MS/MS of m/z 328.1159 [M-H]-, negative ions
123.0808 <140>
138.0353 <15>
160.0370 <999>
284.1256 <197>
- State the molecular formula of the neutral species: C16H18F3NO3
- Can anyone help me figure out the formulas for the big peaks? 284.1256 C15H17F3NO-, 160.0370 C7H5F3N-, 123.0808 C8H11O-
- Structure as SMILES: O=C(O)CC1(CC(=O)Nc2ccc(C(F)(F)F)cc2)CCCC1
- Which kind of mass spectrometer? Orbitrap ID-X
- Collision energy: NCE 60
